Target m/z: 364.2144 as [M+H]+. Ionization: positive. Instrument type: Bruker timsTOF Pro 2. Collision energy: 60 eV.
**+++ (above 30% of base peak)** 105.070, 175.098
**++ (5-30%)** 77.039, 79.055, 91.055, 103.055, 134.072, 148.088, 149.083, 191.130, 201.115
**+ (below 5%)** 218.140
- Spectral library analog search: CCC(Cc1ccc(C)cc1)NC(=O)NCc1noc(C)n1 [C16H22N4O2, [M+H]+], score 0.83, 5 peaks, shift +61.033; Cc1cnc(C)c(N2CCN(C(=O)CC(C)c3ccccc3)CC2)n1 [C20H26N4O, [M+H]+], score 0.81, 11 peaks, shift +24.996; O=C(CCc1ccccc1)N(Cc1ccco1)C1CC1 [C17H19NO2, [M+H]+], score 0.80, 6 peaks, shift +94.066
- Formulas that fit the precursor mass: C9H28F2N9O2P (-0.1 ppm), C18H34FNOS2 (+1.5 ppm), C21H25N5O (+3.3 ppm), C12H28F3N5O4 (-6.1 ppm), C16H25F4N5 (+6.9 ppm); 30 CHNOPSFCl formulas within 10 ppm
- What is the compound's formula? C21H25N5O
- Key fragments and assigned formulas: 175.098 C9H11N4+; 149.083 C7H9N4+; 105.070 C8H9+
- Propose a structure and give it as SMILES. Cc1nnc(N2CCN(C(=O)CC(C)c3ccccc3)CC2)c(C#N)c1C
